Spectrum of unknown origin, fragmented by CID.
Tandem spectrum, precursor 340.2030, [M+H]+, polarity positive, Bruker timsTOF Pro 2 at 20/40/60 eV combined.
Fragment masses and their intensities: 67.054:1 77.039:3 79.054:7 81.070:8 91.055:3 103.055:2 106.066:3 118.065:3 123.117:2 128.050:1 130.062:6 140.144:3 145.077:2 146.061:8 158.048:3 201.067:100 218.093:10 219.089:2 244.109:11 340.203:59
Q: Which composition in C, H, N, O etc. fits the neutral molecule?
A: C20H25N3O2
Q: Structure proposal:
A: c1cc(-n2[nH]c(C(=O)N3C(C)CC4CCCCC43)cc2=O)ccc1C
